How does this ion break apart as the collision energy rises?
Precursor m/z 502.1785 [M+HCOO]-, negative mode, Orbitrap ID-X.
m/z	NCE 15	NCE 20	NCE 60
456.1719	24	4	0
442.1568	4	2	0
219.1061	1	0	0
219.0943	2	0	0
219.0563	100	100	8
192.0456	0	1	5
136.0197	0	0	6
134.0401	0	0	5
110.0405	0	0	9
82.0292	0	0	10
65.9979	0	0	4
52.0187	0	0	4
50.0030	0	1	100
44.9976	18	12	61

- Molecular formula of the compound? C27H24FN3O3
- Putative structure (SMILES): COc1cc(=O)n(-c2ccc(F)cc2)nc1C(=O)NCCC(c1ccccc1)c1ccccc1
